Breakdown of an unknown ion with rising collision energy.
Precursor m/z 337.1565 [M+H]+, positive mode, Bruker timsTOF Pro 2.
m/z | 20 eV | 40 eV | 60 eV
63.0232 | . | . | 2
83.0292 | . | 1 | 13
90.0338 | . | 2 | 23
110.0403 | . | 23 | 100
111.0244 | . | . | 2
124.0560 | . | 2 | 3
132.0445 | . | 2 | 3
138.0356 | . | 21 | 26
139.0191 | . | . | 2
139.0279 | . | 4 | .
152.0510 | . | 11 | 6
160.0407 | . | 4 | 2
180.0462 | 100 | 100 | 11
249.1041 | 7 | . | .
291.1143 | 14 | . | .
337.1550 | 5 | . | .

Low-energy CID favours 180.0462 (C9H7FNO2+), whereas high-energy CID favours 110.0403 (C6H5FN+).
fragments	291.1143 C15H16FN2O3+, 180.0462 C9H7FNO2+, 152.0510 C8H7FNO+, 138.0356 C7H5FNO+, 110.0403 C6H5FN+, 90.0338 C6H4N+
formula	C17H21FN2O4
name	ethyl 3-[N-cyclopropyl-1-(3-acetamido-4-fluorophenyl)formamido]propanoate
smiles	CCOC(=O)CCN(C(=O)c1ccc(F)c(NC(C)=O)c1)C1CC1
